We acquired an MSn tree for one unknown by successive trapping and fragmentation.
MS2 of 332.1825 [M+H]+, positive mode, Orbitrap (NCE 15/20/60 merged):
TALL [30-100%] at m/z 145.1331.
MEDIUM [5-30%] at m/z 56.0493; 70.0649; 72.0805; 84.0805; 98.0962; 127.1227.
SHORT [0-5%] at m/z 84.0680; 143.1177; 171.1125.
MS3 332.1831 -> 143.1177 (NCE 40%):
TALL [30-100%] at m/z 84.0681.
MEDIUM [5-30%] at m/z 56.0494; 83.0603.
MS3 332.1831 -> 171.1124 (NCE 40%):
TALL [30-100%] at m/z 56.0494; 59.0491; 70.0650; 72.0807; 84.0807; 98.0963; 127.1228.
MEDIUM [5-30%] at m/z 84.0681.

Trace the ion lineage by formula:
C15H22N7O2+ -(C8H7N5O)-> C7H15N2O+
C15H22N7O2+ -(C7H7N5)-> C8H15N2O2+
Question: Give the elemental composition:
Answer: C15H21N7O2
Question: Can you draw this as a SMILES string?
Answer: CC(O)CN1CCN(C(=O)Nc2ccc(-n3cnnn3)cc2)CC1
